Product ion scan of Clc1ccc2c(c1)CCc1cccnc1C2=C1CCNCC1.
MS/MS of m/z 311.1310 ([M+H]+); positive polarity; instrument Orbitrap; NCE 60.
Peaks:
n;mass;I
1;214.041;4
2;218.096;4
3;230.096;5
4;231.104;8
5;232.112;6
6;243.104;27
7;244.112;18
8;245.119;4
9;252.057;13
10;253.065;8
11;256.112;4
12;257.119;4
13;258.127;100
14;259.135;48
15;266.073;14
16;267.080;17
17;278.073;11
18;279.081;13
19;280.088;9
20;292.088;7
